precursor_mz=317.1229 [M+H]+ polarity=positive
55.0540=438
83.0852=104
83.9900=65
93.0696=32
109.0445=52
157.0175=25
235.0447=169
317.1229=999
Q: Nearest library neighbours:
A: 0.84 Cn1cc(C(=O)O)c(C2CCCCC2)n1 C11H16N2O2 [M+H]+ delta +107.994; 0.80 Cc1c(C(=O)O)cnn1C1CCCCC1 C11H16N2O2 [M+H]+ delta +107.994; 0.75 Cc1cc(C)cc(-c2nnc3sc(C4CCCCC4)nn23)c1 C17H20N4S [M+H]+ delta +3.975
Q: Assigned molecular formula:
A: C16H17FN4S
Q: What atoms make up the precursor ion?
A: C16H18FN4S+
Q: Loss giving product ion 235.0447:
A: C6H10
Q: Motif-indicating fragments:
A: 109.0445 = fluorobenzyl
Q: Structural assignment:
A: Fc1ccc(Cc2nnc3sc(C4CCCCC4)nn23)cc1
Q: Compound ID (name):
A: 6-cyclohexyl-3-(4-fluorobenzyl)[1,2,4]triazolo[3,4-b][1,3,4]thiadiazole
Q: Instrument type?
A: Orbitrap ID-X
Q: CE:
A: stepped or merged NCE 20/45/60
